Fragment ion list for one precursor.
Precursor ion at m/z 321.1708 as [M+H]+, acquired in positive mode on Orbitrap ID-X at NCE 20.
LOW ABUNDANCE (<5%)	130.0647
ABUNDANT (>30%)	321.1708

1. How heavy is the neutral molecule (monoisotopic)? 320.1637
2. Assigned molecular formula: C19H20N4O
3. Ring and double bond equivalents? 12
4. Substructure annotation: amide; benzene ring; pyridine; indole; pyrrolidine
5. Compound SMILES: O=C(Cn1ccc2ccccc21)NC1CCN(c2ccccn2)C1
